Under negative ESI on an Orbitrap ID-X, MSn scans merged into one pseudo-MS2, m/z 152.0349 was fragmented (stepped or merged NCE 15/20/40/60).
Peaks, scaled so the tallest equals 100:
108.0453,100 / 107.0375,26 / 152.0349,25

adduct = [M-H]-
candidate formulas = C5H9F2NS (-1.3 ppm), C7H7NO3 (-2.7 ppm)
formula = C7H7NO3
neutral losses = CO2 (carbon dioxide) to 108.0453
groups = carboxylic acid, phenol, aniline nitrogen, benzene ring
smiles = Nc1c(O)cccc1C(=O)O
name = 2-Amino-3-hydroxybenzoic acid
